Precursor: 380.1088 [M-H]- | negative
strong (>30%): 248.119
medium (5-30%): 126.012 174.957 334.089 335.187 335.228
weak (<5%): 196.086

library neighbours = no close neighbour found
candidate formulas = C19H24ClNO3S (-1.2 ppm), C14H18F3N3O6 (+3.4 ppm), C19H18F3NO4 (-7.1 ppm); 127 CHNOPSFCl formulas within 10 ppm
formula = C19H24ClNO3S
smiles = C1(C(=O)NC2CC2C2CCCCC2)(S(=O)(=O)c2ccc(Cl)cc2)CC1
instrument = Bruker timsTOF Pro 2
collision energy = stepped 20/40/60 eV
ccs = 195.3
